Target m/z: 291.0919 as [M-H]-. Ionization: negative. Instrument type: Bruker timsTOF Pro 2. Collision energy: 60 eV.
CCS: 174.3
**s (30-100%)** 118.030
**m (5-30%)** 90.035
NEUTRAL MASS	292.0994
FORMULA	C13H16N4O2S
PRECURSOR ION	C13H15N4O2S-
SMILES	CNC(=O)CCN(C)c1nnc(-c2ccc(O)cc2)s1
